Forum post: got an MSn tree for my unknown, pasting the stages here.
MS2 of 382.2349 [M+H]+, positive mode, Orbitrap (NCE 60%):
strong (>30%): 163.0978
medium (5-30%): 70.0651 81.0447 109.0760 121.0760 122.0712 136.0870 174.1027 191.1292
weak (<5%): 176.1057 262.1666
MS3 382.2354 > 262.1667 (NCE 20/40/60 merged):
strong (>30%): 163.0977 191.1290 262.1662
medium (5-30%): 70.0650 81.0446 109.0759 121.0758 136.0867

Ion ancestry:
C20H28N7O+ -(C7H8N2)-> C13H20N5O+
formula: C20H27N7O
smiles: Cc1nc(C(=O)N2CCn3nc(C4CC4)cc3C2)nc(N2CCC(N)C2)c1C
